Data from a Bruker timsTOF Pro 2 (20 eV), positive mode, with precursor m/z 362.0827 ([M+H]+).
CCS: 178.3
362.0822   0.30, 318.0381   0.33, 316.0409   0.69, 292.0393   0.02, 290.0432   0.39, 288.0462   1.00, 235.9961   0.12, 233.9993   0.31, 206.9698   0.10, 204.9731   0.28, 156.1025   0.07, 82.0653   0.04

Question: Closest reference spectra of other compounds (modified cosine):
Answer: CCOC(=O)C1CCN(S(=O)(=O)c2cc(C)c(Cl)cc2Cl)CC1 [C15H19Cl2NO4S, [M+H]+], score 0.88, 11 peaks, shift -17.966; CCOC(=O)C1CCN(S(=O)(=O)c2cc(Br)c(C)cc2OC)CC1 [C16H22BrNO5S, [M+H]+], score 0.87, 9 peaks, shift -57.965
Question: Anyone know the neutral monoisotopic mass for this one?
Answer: 361.0751
Question: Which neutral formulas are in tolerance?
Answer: C15H20ClNO5S (+1.0 ppm), C9H21ClN5O4PS (+3.8 ppm), C12H11F4N7S (+5.9 ppm), C11H20ClNO10 (-6.0 ppm); 114 CHNOPSFCl formulas within 10 ppm
Question: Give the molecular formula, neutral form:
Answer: C15H20ClNO5S
Question: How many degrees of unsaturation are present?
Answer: 6
Question: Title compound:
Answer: ethyl 1-(4-chloro-3-methoxybenzenesulfonyl)piperidine-4-carboxylate
Question: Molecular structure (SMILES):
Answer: CCOC(=O)C1CCN(S(=O)(=O)c2ccc(Cl)c(OC)c2)CC1
